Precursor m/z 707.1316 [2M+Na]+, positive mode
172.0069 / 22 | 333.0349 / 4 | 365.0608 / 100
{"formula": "C14H18N2O4S2", "smiles": "C1(C(CS(=O)(=O)Nc2nsc3ccccc23)OC)CCOC1", "instrument": "Bruker timsTOF Pro 2", "collision_energy": "60 eV", "ccs": "246.2"}
